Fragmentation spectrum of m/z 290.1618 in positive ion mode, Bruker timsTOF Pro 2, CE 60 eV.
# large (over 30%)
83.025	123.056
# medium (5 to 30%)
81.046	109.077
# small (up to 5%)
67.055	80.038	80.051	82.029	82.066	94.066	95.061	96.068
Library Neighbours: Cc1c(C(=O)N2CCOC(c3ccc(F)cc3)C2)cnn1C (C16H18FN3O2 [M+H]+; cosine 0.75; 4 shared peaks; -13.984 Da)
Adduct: [M+H]+
Candidate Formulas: C14H19N5O2 (+2.2 ppm), C11H23ClF3N3 (+4.4 ppm), C8H21F2N5O4 (-5.7 ppm), C13H23NO6 (+6.9 ppm); 12 CHNOPSFCl formulas within 10 ppm
Formula: C14H19N5O2
Smiles: Cc1cc(C(=O)N2CCC(c3nc(C)no3)CC2)n(C)n1
Name: 1-(1,3-dimethyl-1H-pyrazole-5-carbonyl)-4-(3-methyl-1,2,4-oxadiazol-5-yl)piperidine
